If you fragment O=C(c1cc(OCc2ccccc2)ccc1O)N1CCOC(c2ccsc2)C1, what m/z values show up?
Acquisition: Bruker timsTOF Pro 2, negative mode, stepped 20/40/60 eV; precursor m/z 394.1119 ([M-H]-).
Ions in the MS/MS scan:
x=303.0581 y=1000 | x=302.0506 y=124 | x=175.0278 y=56 | x=190.0510 y=42 | x=79.0190 y=36 | x=177.0421 y=35 | x=107.0145 y=29 | x=286.0539 y=21
Ion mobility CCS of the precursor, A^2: 202.3
